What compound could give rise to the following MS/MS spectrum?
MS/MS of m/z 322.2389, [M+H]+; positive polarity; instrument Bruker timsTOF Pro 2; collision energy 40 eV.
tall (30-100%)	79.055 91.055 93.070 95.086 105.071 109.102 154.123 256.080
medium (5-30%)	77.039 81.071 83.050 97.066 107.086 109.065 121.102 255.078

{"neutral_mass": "321.2304", "precursor_ion": "C19H32NO3+", "fragments": "154.123 C9H16NO+; 109.102 C8H13+; 105.071 C8H9+; 95.086 C7H11+; 93.070 C7H9+; 91.055 C7H7+; 81.071 C6H9+; 79.055 C6H7+", "formula": "C19H31NO3", "rdbe": "5", "groups": "amide; alcohol", "smiles": "O=C(CC1CC2CCC1C2)NC(C1CC1)C1(CO)CCOCC1"}
